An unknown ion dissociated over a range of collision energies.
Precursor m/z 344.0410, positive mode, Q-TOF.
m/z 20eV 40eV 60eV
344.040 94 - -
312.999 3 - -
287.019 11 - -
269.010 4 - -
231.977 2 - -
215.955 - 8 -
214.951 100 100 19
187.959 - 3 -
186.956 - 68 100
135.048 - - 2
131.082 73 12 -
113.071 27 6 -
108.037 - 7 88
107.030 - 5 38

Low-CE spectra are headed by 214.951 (C8H5BrFO+); high-CE spectra are headed by 186.956 (C7H5BrF+).
Q: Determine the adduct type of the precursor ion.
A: [M+H]+
Q: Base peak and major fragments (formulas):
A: 287.019 C11H13BrFN2O+, 214.951 C8H5BrFO+, 186.956 C7H5BrF+, 113.071 C5H9N2O+, 108.037 C7H5F+, 107.030 C7H4F+
Q: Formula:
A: C13H15BrFN3O2
Q: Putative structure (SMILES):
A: CNC(=O)NC1CN(C(=O)c2cc(F)cc(Br)c2C)C1
